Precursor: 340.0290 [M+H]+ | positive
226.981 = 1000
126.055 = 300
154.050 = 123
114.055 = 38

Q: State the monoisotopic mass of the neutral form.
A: 339.0219
Q: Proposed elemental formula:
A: C13H14BrN3O3
Q: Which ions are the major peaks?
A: 226.981 C8H8BrN2O+; 154.050 C7H8NO3+; 126.055 C6H8NO2+
Q: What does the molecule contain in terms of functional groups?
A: amide, pyridine, aryl bromide
Q: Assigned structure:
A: C(OCc1cc(C)on1)C(=O)N(C)c1ccc(Br)cn1
Q: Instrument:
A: Orbitrap ID-X
Q: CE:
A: 20% (normalized)
